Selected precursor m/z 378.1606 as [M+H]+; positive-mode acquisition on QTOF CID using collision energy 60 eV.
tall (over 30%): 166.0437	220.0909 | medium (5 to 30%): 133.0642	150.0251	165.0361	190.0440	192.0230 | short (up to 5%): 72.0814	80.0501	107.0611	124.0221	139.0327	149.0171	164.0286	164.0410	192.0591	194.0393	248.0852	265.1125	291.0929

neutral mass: 377.1522
formula: C17H23N5O3S
fragments: 220.0909 C11H14N3S+; 192.0230 C8H6N3OS+; 190.0440 C9H8N3S+; 166.0437 C7H8N3S+; 150.0251 C7H6N2S+
smiles: CCCC(=O)Nc1nc2ccc(NC(=O)C(CCC)NC(N)=O)cc2s1
